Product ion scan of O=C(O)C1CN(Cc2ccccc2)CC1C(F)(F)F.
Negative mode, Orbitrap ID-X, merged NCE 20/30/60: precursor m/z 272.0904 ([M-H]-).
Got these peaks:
mz 49.008 abund 0.22 | mz 69.014 abund 0.50 | mz 89.020 abund 0.46 (C4H3F2-) | mz 168.081 abund 0.14 (C12H10N-) | mz 188.087 abund 0.12 (C12H11FN-) | mz 204.082 abund 0.16 (C12H11FNO-) | mz 252.083 abund 0.33 (C13H12F2NO2-) | mz 272.089 abund 1.00 (C13H13F3NO2-)
